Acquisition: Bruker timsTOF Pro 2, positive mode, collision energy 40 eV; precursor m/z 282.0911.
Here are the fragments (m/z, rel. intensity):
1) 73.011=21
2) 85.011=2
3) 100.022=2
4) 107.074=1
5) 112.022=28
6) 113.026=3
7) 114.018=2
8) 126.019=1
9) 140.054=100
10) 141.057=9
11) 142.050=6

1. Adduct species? [M+H]+
2. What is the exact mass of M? 281.0834
3. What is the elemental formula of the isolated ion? C12H16N3O3S+
4. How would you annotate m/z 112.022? C5H6NS+
5. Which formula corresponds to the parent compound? C12H15N3O3S
6. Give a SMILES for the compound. CCC(NC(=O)c1cc(OC)no1)c1ncc(C)s1
